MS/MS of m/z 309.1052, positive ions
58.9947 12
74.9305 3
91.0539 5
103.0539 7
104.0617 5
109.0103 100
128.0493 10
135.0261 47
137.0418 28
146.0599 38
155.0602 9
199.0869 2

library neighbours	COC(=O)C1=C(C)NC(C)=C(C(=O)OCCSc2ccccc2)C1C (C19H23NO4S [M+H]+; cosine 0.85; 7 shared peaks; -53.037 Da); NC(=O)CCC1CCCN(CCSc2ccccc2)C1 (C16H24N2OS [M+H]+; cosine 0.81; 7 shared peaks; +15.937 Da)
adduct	[M+H]+
neutral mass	308.0983
formula	C18H16N2OS
groups	amide, thioether, benzene ring, pyridine
name	N-[2-(Phenylsulfanyl)ethyl]-2-quinolinecarboxamide
smiles	O=C(NCCSc1ccccc1)c1ccc2ccccc2n1
instrument	Orbitrap ID-X
collision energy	NCE 60
